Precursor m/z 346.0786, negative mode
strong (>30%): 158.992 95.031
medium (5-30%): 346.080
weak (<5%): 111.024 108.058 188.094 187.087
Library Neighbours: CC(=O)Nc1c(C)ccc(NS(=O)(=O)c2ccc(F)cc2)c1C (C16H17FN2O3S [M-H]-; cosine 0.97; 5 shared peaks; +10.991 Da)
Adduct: [M-H]-
Neutral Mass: 347.0852
Candidate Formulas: C10H18FNO11 (-1.5 ppm), C15H14FN5O2S (+1.9 ppm), C11H14FN5O7 (-5.3 ppm); 85 CHNOPSFCl formulas within 10 ppm
Formula: C15H14FN5O2S
Fragments: 158.992 C6H4FO2S-; 95.031 C6H4F-
Rdbe: 11
Smiles: Cc1ccc(-n2nc(C)cc2NS(=O)(=O)c2ccc(F)cc2)nn1
Instrument: Bruker timsTOF Pro 2
Collision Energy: 40 eV
Ccs: 180.5
